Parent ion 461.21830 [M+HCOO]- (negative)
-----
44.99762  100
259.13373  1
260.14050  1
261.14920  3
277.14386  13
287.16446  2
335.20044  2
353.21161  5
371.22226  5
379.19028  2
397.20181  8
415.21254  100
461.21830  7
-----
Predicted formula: C24H32O6. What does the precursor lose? CH2O2 (formic acid from the adduct) to 415.21254. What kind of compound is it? Lipids and lipid-like molecules / Steroids and steroid derivatives. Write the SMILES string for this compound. CC12CCC(O)CC1CCC1C2C(=O)C(O)C2(C)C(c3ccc(=O)oc3)CCC12O. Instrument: Orbitrap ID-X, MSn scans merged into one pseudo-MS2. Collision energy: NCE 20/30/40/60 merged.
